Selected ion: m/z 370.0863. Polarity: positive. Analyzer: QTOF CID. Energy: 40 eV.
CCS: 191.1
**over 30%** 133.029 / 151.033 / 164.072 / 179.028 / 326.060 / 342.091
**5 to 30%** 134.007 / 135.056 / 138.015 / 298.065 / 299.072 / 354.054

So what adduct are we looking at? [M+H]+
How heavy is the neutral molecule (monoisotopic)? 369.0783
For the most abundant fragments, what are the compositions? 342.091 C17H16N3O3S+; 326.060 C16H12N3O3S+; 298.065 C15H12N3O2S+
Deduce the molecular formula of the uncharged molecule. C18H15N3O4S
Propose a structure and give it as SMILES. COc1ccc(-c2nc3sc(=Cc4ccc(C)o4)c(=O)n3n2)cc1OC
Name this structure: 2-(3,4-dimethoxyphenyl)-5-[(5-methylfuran-2-yl)methylidene]-5H,6H-[1,2,4]triazolo[3,2-b][1,3]thiazol-6-one
